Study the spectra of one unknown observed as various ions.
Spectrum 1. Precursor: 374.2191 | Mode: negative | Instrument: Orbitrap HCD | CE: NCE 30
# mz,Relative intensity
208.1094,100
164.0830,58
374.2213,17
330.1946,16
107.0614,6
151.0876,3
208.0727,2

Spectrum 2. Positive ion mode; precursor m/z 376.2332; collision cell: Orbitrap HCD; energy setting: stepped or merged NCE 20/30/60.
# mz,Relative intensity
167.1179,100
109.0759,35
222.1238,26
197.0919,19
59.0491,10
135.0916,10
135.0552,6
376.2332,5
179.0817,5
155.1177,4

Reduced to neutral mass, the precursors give 375.2264 from 374.2191 as [M-H]-; 375.2259 from 376.2332 as [M+H]+.
{"formula": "C19H29N5O3", "fragments": "from the [M-H]- precursor, 330.1946 C17H24N5O2-, 208.1094 C10H14N3O2-, 164.0830 C8H10N3O-, 107.0614 C6H7N2-", "smiles": "COCCn1nc(C)c(CN(C)C(=O)c2n[nH]c3c2CC(C)OC3C)c1C"}
